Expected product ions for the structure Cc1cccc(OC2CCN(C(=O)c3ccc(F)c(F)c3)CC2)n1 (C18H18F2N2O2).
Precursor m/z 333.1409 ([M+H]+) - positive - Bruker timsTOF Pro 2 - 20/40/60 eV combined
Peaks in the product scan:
mz = { 92.0502, 110.0610, 113.0206, 141.0156, 170.0418, 224.0889, 250.0676, 333.1408 };
i = { 10, 32, 31, 100, 5, 58, 3, 3 };
